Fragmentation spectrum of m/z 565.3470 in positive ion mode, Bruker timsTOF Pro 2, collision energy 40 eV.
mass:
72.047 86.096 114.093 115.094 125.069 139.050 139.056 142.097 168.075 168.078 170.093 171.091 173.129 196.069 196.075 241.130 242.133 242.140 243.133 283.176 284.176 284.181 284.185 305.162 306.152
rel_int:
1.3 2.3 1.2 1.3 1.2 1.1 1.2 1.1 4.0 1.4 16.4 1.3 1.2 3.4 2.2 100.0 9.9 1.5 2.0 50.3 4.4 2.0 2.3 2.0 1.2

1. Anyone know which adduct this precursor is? [2M+H]+
2. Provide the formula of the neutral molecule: C13H22N4O3
3. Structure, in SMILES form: CCN(C(=O)N1CCN2C(=O)C(=O)NCC2C1)C(C)C
